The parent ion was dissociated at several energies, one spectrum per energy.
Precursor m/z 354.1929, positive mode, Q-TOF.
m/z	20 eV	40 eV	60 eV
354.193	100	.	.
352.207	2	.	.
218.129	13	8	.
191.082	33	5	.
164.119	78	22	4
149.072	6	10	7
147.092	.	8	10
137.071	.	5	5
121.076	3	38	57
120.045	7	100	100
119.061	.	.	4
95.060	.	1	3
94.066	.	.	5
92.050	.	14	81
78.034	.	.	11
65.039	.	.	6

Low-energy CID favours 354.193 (C19H24N5O2+), whereas high-energy CID favours 120.045 (C7H6NO+).
Precursor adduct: [M+H]+. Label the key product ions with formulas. 218.129 C12H16N3O+, 191.082 C10H11N2O2+, 164.119 C9H14N3+, 149.072 C8H9N2O+, 147.092 C9H11N2+, 121.076 C7H9N2+, 120.045 C7H6NO+, 92.050 C6H6N+. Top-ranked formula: C19H23N5O2. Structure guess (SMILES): Cc1ccc(C(=O)NCCC(=O)N2CCN(c3ccccn3)CC2)cn1.
